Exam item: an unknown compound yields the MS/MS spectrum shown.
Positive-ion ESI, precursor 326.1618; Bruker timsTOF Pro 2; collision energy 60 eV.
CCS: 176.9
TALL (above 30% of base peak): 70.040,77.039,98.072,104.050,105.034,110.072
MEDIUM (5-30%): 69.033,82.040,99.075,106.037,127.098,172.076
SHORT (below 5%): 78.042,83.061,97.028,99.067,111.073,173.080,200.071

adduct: [M+H]+
neutral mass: 325.1539
precursor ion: C17H20N5O2+
fragments: 172.076 C11H10NO+; 110.072 C5H8N3+; 98.072 C4H8N3+; 77.039 C6H5+; 70.040 C2H4N3+
diagnostic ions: 77.039 = phenyl
formula: C17H19N5O2
rdbe: 11
smiles: CCn1cnnc1CNC(=O)Cc1nc(-c2ccccc2)oc1C
name: N-[(4-ethyl-4H-1,2,4-triazol-3-yl)methyl]-2-(5-methyl-2-phenyl-1,3-oxazol-4-yl)acetamide
